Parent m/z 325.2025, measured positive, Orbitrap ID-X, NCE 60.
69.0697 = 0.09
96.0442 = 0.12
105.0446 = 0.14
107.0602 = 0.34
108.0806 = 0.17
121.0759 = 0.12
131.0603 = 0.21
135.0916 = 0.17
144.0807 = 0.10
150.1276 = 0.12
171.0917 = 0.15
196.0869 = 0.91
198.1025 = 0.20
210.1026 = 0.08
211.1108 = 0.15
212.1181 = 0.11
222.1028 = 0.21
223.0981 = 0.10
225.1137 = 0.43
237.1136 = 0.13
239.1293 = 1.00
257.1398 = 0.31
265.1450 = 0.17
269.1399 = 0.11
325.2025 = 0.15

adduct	[M+H]+
candidate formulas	C11H26ClFN8 (-0.2 ppm), C19H24N4O (+0.7 ppm), C16H33FOS2 (-1.4 ppm), C16H25FN4O2 (-2.9 ppm), C14H24F4N4 (+4.7 ppm); 13 CHNOPSFCl formulas within 5 ppm
formula	C19H24N4O
fragments	265.1450 C16H17N4+, 257.1398 C14H17N4O+, 239.1293 C14H15N4+, 225.1137 C13H13N4+, 222.1028 C14H12N3+, 198.1025 C12H12N3+, 196.0869 C12H10N3+, 131.0603 C8H7N2+
rdbe	10
groups	pyridine; morpholine; pyrimidine
smiles	CC(C)C1CN(c2nc(-c3ccccn3)nc3c2CCC3)CCO1
